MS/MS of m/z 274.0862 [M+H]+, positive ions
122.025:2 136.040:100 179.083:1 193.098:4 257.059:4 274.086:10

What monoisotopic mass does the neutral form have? 273.0783
Which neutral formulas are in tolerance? C10H15N3O4S (+2.2 ppm), C6H14F2N5O3P (-4.8 ppm), C9H18F2NO2PS (+9.3 ppm); 36 CHNOPSFCl formulas within 10 ppm
Molecular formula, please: C10H15N3O4S
Which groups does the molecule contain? amide, methoxy, sulfonamide, pyridine
Predicted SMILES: COc1ncccc1C(=O)NCC(C)S(N)(=O)=O
MS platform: Bruker timsTOF Pro 2
Energy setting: 20 eV
Collision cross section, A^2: 156.7
